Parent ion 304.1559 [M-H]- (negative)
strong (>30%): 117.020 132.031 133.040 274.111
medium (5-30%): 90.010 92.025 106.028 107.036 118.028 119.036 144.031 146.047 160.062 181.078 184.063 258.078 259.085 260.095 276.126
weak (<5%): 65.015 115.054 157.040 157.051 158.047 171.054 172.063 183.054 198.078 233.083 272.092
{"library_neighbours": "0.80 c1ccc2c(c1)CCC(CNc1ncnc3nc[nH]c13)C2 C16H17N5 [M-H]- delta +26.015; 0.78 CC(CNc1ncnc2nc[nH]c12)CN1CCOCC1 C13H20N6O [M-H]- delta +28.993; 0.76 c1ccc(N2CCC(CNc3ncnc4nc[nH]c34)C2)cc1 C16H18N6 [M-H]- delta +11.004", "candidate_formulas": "C15H25F2NOS (+2.2 ppm), C10H20F5N5 (-2.3 ppm), C18H19N5 (-2.8 ppm), C18H24FNS (+6.0 ppm), C10H20FN7O3 (+6.6 ppm); 18 CHNOPSFCl formulas within 10 ppm", "formula": "C18H19N5", "smiles": "c1ccc(C2CN(c3ncnc4nc[nH]c34)CC23CCC3)cc1", "name": "6-{8-phenyl-6-azaspiro[3.4]octan-6-yl}-7H-purine", "instrument": "Bruker timsTOF Pro 2", "collision_energy": "60 eV", "ccs": "272.7"}
